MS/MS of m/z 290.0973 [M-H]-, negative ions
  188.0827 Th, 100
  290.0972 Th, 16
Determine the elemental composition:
C14H17N3O2S
What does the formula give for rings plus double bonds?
8
What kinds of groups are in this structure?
amide, thioether, benzene ring, pyrimidine
Can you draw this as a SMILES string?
CSC(C)C(=O)N(C)Cc1nc2ccccc2c(=O)[nH]1
MS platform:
Bruker timsTOF Pro 2
Collision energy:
20 eV
CCS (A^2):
168.7
